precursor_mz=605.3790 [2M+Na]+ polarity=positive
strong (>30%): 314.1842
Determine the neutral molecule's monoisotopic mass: 291.1947. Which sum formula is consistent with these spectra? C16H25N3O2. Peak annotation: 314.1842 C16H25N3NaO2+. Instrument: Bruker timsTOF Pro 2. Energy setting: 40 eV. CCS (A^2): 236.8.
